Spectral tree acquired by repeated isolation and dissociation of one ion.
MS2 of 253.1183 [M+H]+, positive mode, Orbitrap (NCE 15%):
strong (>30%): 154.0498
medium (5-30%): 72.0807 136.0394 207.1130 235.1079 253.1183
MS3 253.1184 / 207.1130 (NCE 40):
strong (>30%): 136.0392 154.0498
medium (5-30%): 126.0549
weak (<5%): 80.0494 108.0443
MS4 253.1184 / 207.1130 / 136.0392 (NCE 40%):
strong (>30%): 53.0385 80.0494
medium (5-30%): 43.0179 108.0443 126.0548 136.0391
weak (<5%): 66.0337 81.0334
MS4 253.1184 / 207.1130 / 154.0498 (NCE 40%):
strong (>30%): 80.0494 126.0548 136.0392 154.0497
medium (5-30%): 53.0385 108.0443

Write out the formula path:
C12H17N2O4+, minus CH2O2 gives C11H15N2O2+, minus C4H9N gives C7H6NO2+
Question: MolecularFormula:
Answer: C12H16N2O4
Question: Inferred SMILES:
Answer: c1cc(C(=O)N(CCC)CC(=O)O)c(=O)[nH]c1C
